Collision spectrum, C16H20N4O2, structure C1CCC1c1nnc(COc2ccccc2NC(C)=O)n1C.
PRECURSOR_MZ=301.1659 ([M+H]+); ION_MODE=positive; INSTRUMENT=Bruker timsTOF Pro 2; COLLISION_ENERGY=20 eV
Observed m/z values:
30-100% | 150.1032 [C8H12N3+]	301.1665 [C16H21N4O2+]
5-30% | 122.0716 [C6H8N3+]	259.1559 [C14H19N4O+]	283.1561 [C16H19N4O+]
CCS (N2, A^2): 171.9
